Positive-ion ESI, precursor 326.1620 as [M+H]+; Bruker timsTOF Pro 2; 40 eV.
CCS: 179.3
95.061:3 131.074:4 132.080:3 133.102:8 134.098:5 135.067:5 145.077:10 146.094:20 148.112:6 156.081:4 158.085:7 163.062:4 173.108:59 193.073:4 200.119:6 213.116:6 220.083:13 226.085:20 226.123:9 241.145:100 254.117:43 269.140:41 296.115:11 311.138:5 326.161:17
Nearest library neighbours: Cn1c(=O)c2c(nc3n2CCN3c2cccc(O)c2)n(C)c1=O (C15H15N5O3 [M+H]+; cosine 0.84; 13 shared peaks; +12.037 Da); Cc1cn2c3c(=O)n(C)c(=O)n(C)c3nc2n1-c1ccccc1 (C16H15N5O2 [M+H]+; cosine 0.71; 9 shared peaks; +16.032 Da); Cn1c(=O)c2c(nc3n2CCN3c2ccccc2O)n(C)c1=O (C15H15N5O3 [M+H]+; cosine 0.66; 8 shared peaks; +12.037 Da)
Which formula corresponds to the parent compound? C17H19N5O2
Best-matching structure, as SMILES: Cc1ccc(N2CCn3c2nc2c3c(=O)n(C)c(=O)n2C)c(C)c1
What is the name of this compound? 8-(2,4-dimethylphenyl)-1,3-dimethyl-1H,2H,3H,4H,6H,7H,8H-imidazo[1,2-g]purine-2,4-dione
